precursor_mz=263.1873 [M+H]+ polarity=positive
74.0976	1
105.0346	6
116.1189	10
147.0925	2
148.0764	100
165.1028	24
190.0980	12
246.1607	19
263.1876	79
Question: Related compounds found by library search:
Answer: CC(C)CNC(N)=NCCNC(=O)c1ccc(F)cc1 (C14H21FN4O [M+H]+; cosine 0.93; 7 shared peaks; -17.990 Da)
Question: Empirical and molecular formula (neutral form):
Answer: C14H22N4O
Question: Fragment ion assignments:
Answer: 246.1607 C14H20N3O+, 190.0980 C10H12N3O+, 148.0764 C9H10NO+
Question: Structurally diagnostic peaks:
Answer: 105.0346 = benzoyl
Question: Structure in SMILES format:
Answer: CCC(C)NC(N)=NCCNC(=O)c1ccccc1
Question: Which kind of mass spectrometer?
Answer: Bruker timsTOF Pro 2
Question: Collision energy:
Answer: 20 eV
Question: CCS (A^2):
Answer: 167.6
